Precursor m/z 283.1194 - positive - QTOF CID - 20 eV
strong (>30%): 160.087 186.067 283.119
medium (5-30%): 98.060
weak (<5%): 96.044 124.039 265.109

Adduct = [M+H]+
Candidate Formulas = C15H14N4O2 (+1.6 ppm), C11H19FO7 (+2.3 ppm), C9H16F2N4O4 (-6.5 ppm), C11H20ClFN2O3 (-8.9 ppm); 26 CHNOPSFCl formulas within 10 ppm
Formula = C15H14N4O2
Fragments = 186.067 C10H8N3O+, 160.087 C9H10N3+, 98.060 C5H8NO+, 96.044 C5H6NO+
Smiles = Cc1cc(CC(=O)Nc2ccnn2-c2ccccc2)no1
